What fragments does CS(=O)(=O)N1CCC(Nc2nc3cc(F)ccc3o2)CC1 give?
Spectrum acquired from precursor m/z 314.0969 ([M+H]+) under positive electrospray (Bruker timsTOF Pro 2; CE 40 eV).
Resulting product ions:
82.066; 0.06 | 83.074; 0.08 | 84.082; 1.00 | 108.012; 0.22 | 111.025; 0.06 | 153.046; 0.55 | 162.059; 0.28 | 165.046; 0.04
